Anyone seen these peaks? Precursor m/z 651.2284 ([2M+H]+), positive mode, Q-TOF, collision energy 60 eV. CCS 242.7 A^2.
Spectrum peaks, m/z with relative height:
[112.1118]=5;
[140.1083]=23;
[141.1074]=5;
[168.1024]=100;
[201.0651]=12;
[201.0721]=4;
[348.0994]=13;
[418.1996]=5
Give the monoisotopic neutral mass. 325.1096. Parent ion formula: C28H39N6O8S2+. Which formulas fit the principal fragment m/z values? 168.1024 C9H14NO2+, 140.1083 C8H14NO+, 112.1118 C7H14N+. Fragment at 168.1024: C9H14NO2+. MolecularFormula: C14H19N3O4S. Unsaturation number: 7. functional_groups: carboxylic acid, amide, lactam, thiazole. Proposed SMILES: c1(NC(=O)CN2CCCCCCC2=O)nc(CC(=O)O)cs1.
